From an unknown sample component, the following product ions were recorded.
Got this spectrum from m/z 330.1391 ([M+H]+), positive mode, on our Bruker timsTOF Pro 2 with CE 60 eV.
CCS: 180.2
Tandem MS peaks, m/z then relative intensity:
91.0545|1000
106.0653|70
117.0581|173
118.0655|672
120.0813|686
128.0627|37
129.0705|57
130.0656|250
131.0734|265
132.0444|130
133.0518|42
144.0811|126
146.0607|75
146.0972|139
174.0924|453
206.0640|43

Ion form [M+H]+; neutral M computed as 330.1391 - 1.0073 = 329.1318.
formula_candidates=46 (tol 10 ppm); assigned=C16H19N5OS; error=+2.4 ppm; rdbe=10
Consistent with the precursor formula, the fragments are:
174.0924 C11H12NO+, loss of C5H8N4S
131.0734 C9H9N+, loss of C7H11N4OS
120.0813 C8H10N+, loss of C8H10N4OS
118.0655 C8H8N+, loss of C8H12N4OS
91.0545 C7H7+, loss of C9H13N5OS
Identified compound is 3-{[(1-cyclopropyl-1H-1,2,3,4-tetrazol-5-yl)methyl]sulfanyl}-1-(4-methylphenyl)pyrrolidin-2-one; C16H19N5OS; Cc1ccc(N2CCC(SCc3nnnn3C3CC3)C2=O)cc1
